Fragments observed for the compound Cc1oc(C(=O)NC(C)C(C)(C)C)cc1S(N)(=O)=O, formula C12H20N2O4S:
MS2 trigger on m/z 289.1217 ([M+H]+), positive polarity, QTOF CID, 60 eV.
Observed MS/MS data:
(79.0200,16); (81.0336,12); (97.0283,13); (112.0407,11); (123.0087,100); (170.9756,56); (188.0017,41)
